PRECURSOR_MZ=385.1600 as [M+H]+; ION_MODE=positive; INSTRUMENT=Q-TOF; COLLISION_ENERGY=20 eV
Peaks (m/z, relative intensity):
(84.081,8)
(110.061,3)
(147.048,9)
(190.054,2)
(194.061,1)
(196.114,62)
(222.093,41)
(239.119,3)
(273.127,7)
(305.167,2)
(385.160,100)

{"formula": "C18H25FN2O4S", "smiles": "C1(CNC(=O)N2CCC(Oc3ccc(F)cc3)CC2)(CS(C)(=O)=O)CC1", "name": "4-(4-fluorophenoxy)-N-{[1-(methanesulfonylmethyl)cyclopropyl]methyl}piperidine-1-carboxamide"}
